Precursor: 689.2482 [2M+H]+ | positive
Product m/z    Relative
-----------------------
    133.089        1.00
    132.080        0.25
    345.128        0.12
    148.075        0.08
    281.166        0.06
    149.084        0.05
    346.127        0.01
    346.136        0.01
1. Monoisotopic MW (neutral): 344.1195
2. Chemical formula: C18H20N2O3S
3. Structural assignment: CC(=O)Nc1cc(S(=O)(=O)Nc2ccc3c(c2)CCC3)ccc1C
4. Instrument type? Bruker timsTOF Pro 2
5. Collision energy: 40 eV
6. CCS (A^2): 251.6
